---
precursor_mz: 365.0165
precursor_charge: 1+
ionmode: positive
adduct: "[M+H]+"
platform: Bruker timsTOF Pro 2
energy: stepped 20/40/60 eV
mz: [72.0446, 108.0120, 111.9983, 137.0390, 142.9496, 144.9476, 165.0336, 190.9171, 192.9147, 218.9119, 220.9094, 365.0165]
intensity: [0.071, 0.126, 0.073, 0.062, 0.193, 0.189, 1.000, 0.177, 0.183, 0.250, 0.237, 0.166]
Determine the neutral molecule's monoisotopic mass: 364.0092. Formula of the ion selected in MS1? C12H18BrN2O4S+. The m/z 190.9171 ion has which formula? C5H4BrOS+. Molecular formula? C12H17BrN2O4S. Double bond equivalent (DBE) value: 5. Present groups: amide, sulfonamide, benzene ring, aryl bromide. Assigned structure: CCOc1ccc(Br)cc1S(=O)(=O)NCC(=O)N(C)C.
